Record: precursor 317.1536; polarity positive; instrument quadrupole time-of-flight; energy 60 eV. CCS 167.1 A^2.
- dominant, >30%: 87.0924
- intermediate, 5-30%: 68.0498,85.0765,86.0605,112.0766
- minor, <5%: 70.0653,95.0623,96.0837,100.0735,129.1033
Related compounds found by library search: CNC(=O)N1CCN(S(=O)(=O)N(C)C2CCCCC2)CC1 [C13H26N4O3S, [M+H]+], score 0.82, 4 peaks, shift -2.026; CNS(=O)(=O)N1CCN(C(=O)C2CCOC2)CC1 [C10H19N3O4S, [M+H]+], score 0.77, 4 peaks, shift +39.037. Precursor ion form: [M+H]+. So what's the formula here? C14H24N2O4S. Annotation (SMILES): CC(=O)N1CCN(C(=O)C(C)S(=O)(=O)C2CCCC2)CC1.
